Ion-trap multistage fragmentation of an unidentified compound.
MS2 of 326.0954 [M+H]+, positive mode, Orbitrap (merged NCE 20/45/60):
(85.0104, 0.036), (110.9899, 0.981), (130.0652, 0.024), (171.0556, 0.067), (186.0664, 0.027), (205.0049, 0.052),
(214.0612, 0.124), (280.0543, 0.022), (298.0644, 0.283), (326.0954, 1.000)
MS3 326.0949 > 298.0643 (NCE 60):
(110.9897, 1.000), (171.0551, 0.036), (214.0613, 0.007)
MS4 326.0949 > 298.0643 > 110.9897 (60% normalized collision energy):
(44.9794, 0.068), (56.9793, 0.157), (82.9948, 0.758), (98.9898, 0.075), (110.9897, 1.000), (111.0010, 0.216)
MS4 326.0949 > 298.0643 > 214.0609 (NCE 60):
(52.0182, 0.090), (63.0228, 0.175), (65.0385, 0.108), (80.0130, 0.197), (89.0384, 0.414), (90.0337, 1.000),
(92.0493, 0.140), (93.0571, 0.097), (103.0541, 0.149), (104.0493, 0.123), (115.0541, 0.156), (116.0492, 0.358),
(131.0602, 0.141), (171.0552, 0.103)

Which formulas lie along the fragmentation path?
C17H16N3O2S+ -(C2H4)-> C15H12N3O2S+ -(C10H9N3O)-> C5H3OS+
C17H16N3O2S+ -(C2H4)-> C15H12N3O2S+ -(C4H4S)-> C11H8N3O2+
{"formula": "C17H15N3O2S", "smiles": "CCOc1ccc(-c2cccc(NC(=O)c3cccs3)c2)nn1"}
